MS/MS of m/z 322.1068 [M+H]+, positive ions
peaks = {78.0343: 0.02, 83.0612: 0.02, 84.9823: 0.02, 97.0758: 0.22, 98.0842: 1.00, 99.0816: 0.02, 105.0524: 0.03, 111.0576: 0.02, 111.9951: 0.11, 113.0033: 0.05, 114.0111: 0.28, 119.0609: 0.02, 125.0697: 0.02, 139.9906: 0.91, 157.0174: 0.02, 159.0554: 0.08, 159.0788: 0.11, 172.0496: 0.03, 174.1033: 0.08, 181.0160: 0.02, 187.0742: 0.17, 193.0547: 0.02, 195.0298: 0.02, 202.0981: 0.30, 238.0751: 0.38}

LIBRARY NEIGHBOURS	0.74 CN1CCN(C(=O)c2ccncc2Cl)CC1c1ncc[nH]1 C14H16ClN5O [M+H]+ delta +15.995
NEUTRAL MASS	321.0993
CANDIDATE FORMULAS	C14H16ClN5O2 (+0.8 ppm), C14H24ClNOS2 (+2.3 ppm), C8H17F2N3O8 (+3.6 ppm), C12H12F5N5 (-5.5 ppm), C7H21ClFN7S2 (+7.1 ppm); 63 CHNOPSFCl formulas within 10 ppm
FORMULA	C14H16ClN5O2
SMILES	Cc1noc(C2CN(C(=O)c3ccncc3Cl)CCN2C)n1
INSTRUMENT	Bruker timsTOF Pro 2
COLLISION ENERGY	40 eV
CCS	173.4
